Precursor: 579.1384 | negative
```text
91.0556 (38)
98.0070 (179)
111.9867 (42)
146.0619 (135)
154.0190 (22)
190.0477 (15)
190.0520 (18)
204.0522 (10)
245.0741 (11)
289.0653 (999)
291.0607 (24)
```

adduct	[2M-H]-
formula	C14H14N2O3S
groups	carboxylic acid, amide, benzene ring, thiazole
smiles	Cc1ncc(C(=O)NC(Cc2ccccc2)C(=O)O)s1
instrument	Bruker timsTOF Pro 2
collision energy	20/40/60 eV combined
ccs	234.0
